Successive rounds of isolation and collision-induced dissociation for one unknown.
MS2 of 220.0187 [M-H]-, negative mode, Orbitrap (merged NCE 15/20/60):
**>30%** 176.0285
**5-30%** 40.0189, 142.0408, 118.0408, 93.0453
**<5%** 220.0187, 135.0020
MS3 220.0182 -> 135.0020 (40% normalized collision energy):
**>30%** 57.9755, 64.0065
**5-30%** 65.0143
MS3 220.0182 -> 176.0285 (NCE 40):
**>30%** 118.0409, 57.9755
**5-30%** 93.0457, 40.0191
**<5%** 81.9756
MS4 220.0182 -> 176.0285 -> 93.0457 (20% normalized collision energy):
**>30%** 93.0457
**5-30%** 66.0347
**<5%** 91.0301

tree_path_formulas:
C9H6N3O2S- -(CO2)-> C8H6N3S- -(C3HNS)-> C5H5N2-
Candidate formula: C9H7N3O2S
Annotated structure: O=C(O)c1csc(Nc2ccccn2)n1
